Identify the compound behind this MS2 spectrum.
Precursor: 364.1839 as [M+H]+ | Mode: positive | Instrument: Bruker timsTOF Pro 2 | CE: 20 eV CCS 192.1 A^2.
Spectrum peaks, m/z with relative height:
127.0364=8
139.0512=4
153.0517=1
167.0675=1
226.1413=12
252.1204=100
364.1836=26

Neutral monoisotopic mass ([M+H]+): 364.1839 - 1.0073 = 363.1766 Da
formula_candidates=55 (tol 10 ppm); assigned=C19H23F2N3O2; error=+2.2 ppm; rdbe=9
Fragment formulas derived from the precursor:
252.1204 C14H16F2NO+, loss of C5H8N2O
226.1413 C13H18F2N+, loss of C6H6N2O2
139.0512 C6H7N2O2+, loss of C13H17F2N
127.0364 C7H5F2+, loss of C12H19N3O2
Spectrum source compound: C(Cc1ccc(F)cc1F)C1CCN(C(=O)NCc2cc(C)on2)CC1, C19H23F2N3O2.
